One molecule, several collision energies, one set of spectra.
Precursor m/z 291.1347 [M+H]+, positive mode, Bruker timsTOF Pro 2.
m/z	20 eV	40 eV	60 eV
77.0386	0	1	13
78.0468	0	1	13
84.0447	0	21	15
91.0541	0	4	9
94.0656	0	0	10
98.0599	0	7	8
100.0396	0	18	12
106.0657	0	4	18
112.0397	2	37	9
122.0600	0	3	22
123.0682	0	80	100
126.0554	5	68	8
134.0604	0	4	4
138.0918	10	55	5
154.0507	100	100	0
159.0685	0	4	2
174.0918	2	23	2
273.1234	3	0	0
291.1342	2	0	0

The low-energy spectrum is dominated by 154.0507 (C7H8NO3+), the high-energy spectrum by 123.0682 (C7H9NO+).
{"formula": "C15H18N2O4", "smiles": "COc1ccc(C)cc1NC(=O)CCN1C(=O)CCC1=O"}
